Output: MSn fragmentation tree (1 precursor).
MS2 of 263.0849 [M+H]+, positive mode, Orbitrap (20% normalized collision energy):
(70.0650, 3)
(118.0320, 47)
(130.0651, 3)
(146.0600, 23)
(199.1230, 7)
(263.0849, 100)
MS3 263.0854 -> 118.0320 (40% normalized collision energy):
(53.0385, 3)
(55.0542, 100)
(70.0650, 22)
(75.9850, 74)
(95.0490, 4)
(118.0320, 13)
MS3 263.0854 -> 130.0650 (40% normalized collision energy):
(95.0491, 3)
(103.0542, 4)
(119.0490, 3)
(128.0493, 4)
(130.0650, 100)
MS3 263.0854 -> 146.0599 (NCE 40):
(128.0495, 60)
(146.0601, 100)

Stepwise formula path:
C13H15N2O2S+ -(C9H7NO)-> C4H8NOS+
C13H15N2O2S+ -(C4H7NO2S)-> C9H8N+
Question: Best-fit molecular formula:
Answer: C13H14N2O2S
Question: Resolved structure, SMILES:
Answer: O=S(=O)(c1ccc2ccccc2n1)N1CCCC1
